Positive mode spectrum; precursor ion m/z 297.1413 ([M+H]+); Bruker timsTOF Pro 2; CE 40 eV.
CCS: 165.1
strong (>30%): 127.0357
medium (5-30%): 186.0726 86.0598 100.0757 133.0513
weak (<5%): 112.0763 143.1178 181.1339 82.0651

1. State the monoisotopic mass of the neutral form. 296.1336
2. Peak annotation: 186.0726 C9H10F2NO+; 127.0357 C7H5F2+; 86.0598 C4H8NO+
3. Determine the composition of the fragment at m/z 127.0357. C7H5F2+
4. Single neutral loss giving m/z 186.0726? C6H9NO
5. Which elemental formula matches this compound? C15H18F2N2O2
6. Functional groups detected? amide, benzene ring, aryl fluoride
7. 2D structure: CN(CCC(=O)NC1CC1)C(=O)Cc1cccc(F)c1F
